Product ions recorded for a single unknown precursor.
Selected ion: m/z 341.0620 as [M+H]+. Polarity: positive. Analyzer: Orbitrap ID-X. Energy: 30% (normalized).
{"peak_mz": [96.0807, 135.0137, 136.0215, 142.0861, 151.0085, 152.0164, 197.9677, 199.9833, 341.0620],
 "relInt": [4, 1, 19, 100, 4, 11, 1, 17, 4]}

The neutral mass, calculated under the [M+H]+ assumption, is 341.0620 - 1.0073 = 340.0547 Da.
My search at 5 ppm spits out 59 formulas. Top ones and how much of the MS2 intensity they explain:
C14H16N2O4S2 -1.3 ppm, 100%
C9H17ClN6O2S2 +1.3 ppm, 99%
C11H14F2N2O6S +1.9 ppm, 88%
C10H13FN2O10 -2.1 ppm, 78%
C13H14FN4O2PS -3.5 ppm, 99%
C14H16N2O4S2 explains the most fragment signal, so it is taken as the formula (-1.3 ppm, 8 rings plus double bonds).
Fragment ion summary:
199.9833 C7H6NO2S2+, loss of C7H11NO2
142.0861 C7H12NO2+, loss of C7H5NO2S2
136.0215 C7H6NS+, loss of C7H11NO4S
96.0807 C6H10N+, loss of C8H7NO4S2
Structure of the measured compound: 2-ethyl-1-{thieno[3,2-b]pyridine-6-sulfonyl}pyrrolidine-3-carboxylic acid, C14H16N2O4S2, CCC1C(C(=O)O)CCN1S(=O)(=O)c1cnc2ccsc2c1.
